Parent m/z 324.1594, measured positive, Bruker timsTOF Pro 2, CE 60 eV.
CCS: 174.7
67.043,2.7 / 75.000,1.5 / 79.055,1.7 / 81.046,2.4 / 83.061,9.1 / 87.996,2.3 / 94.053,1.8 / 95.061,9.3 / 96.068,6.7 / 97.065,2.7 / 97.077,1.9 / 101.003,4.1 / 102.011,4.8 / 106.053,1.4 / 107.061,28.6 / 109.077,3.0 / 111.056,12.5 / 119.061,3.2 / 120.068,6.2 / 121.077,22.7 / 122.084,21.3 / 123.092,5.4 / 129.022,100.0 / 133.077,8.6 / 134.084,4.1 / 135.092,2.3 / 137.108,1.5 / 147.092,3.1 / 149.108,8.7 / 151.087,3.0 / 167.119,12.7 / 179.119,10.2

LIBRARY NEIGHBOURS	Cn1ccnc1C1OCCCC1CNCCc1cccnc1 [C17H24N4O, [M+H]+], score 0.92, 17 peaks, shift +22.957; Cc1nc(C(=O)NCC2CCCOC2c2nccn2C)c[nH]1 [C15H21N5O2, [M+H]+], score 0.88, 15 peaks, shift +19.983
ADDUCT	[M+H]+
FORMULA	C15H22ClN5O
SMILES	Cn1cc(Cl)c(CNCC2CCCOC2c2nccn2C)n1
NAME	[(4-chloro-1-methyl-1H-pyrazol-3-yl)methyl]({[(2R,3S)-2-(1-methyl-1H-imidazol-2-yl)oxan-3-yl]methyl})amine
